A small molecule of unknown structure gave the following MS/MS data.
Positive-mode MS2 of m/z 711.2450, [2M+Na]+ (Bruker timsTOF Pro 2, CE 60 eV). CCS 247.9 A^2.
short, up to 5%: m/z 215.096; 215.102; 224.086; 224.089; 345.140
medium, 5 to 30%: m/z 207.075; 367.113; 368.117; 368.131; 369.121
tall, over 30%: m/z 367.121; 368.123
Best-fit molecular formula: C17H17FN4O3. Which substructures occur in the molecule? methoxy, benzene ring, pyrazole, aryl fluoride. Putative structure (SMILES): COCc1nn(Cc2nn(-c3ccc(F)cc3)c3c2CCC3)c(=O)o1.
